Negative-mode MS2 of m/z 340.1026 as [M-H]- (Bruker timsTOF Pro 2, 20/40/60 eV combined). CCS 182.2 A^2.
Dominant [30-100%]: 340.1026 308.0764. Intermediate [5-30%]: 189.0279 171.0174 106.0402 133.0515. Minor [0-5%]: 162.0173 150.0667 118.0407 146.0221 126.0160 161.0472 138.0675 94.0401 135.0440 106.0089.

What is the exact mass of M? 341.1100. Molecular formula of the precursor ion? C14H13F3N5O2-. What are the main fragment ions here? 308.0764 C13H9F3N5O-, 189.0279 C7H4F3N2O-, 171.0174 C7H2F3N2-, 150.0667 C7H8N3O-, 133.0515 C6H5N4-, 118.0407 C6H4N3-, 106.0402 C5H4N3-. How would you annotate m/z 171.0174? C7H2F3N2-. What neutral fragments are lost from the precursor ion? CH4O (methanol) to 308.0764. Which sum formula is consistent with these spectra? C14H14F3N5O2. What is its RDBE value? 9. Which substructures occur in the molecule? amide, methoxy, pyridine, pyrrolidine, trifluoromethyl. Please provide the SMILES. COC1CC(c2ncn[nH]2)N(C(=O)c2ccc(C(F)(F)F)cn2)C1.
